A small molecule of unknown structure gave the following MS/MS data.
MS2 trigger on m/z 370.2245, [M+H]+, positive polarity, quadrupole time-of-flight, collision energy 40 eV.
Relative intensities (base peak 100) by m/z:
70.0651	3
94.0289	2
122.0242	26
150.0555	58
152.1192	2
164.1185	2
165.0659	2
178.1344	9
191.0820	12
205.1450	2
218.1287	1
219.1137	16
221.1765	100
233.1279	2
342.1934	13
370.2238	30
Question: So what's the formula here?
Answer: C20H27N5O2
Question: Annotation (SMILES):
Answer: C1CN(C(=O)c2cccnc2OCC)CCN1c1cc(C)nc(C(C)C)n1
